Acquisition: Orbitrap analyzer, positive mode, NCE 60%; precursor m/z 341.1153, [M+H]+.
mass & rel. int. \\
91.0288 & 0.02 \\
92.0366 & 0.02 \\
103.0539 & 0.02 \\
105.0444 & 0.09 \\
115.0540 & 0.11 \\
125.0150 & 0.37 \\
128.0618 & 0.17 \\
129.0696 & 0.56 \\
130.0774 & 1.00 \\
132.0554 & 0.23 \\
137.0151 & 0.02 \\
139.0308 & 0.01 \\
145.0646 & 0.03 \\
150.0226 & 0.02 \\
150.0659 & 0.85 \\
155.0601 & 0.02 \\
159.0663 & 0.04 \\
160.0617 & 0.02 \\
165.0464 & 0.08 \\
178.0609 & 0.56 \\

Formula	C18H17ClN4O
Fragments	130.0774 C10H10+; 129.0696 C10H9+; 125.0150 C7H6Cl+
Diagnostic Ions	125.0150 = chlorobenzyl
Groups	amide; benzene ring; pyridine; imidazole; aryl chloride
Smiles	c1(C(=O)NC2CC(c3ccc(Cl)cc3)C2)ccnc2nc(C)[nH]c12
